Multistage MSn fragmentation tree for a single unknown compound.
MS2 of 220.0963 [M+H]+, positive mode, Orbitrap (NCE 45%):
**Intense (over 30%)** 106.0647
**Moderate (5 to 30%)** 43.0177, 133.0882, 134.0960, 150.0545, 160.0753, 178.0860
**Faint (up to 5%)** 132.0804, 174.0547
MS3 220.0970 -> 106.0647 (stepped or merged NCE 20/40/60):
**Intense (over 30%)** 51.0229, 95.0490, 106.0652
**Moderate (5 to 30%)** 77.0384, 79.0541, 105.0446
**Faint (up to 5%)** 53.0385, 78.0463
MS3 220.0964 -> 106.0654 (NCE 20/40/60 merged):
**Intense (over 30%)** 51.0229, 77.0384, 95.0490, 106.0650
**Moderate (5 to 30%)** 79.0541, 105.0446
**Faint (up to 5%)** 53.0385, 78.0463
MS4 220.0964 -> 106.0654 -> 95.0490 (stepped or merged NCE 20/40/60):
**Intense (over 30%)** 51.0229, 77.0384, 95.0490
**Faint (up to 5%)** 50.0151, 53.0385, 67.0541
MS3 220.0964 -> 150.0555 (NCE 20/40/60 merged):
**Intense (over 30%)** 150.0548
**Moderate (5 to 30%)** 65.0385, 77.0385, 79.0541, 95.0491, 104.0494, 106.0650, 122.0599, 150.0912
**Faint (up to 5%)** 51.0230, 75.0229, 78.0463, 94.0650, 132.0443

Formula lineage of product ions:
C12H14NO3+ -(C5H6O3)-> C7H8N+
C12H14NO3+ -(C5H6O3)-> C7H8N+
C12H14NO3+ -(C4H6O)-> C8H8NO2+
Empirical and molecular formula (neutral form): C12H13NO3. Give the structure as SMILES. CC(=O)N1CCCc2cc(C(=O)O)ccc21. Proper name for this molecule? 1-acetyl-1,2,3,4-tetrahydroquinoline-6-carboxylic acid.
